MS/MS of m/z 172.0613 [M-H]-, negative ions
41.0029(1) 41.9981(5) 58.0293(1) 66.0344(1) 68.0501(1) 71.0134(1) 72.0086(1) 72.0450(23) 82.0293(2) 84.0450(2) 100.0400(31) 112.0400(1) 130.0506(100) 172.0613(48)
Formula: C7H11NO4
Smiles: C(C)(=O)N1CC(O)CC1C(=O)O
Instrument: Orbitrap ID-X
Collision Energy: merged NCE 20/30/60
